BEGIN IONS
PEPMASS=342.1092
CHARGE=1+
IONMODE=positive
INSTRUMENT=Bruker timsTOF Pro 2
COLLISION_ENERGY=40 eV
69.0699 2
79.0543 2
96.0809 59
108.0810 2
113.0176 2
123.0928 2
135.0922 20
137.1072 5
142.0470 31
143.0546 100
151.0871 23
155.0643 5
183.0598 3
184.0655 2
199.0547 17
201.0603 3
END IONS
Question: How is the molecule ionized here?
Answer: [M+H]+
Question: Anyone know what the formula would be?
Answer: C15H17F2N3O2S
Question: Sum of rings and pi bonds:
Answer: 8
Question: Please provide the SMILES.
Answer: CC1CCCc2nc(S(=O)(=O)N(C)c3ccc(F)c(F)c3)cn21
